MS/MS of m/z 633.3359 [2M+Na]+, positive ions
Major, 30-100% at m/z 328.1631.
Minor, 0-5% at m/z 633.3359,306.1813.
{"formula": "C16H23N3O3", "instrument": "Bruker timsTOF Pro 2", "collision_energy": "20 eV", "ccs": "242.4"}
